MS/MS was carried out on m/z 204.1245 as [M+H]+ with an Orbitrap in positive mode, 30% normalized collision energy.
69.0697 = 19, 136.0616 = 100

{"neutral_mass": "203.1171", "formula": "C10H13N5", "fragments": "136.0616 C5H6N5+, 69.0697 C5H9+", "neutral_losses": "C5H8 (isoprene (C5H8)) to 136.0616", "diagnostic_ions": "136.0616 = protonated adenine; 69.0697 = prenyl cation", "rdbe": "7", "class": "Purines and purine derivatives", "np_class": "Alkaloids > Pseudoalkaloids", "groups": "imidazole, pyrimidine, prenyl", "smiles": "CC(C)=CCn1cnc(N)c2ncnc1-2", "name": "Triacanthine", "reported_from": "Sphaerophysa salsula, Gleditsia triacanthos, Bridelia balansae"}
